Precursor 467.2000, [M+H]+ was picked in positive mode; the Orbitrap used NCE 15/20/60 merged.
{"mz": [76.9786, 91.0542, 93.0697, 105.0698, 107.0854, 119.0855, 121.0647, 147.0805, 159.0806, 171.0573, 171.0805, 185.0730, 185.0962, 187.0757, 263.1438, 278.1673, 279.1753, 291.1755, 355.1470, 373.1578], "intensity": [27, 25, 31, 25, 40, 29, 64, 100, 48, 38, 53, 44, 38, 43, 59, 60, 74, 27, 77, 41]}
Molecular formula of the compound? C25H32ClFO5. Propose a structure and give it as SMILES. CCC(=O)OC1(C(=O)CCl)C(C)CC2C3CCC4=CC(=O)C=CC4(C)C3(F)C(O)CC21C. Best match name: Clobetasol propionate.
